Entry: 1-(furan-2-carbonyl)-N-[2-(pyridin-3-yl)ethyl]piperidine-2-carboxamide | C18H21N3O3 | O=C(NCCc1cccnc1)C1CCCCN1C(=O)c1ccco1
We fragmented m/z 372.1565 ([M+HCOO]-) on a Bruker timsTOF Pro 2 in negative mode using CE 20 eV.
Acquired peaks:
258.1249 999
258.1391 132
326.1520 129
326.1576 25
Ion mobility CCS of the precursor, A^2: 187.4
